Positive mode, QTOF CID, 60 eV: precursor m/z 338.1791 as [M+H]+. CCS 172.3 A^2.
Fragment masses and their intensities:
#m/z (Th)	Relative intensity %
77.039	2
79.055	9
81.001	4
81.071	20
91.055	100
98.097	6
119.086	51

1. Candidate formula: C18H27NO3S
2. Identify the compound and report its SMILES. c1ccccc1C(C)(C)CC(=O)NC1CCCCC1S(C)(=O)=O
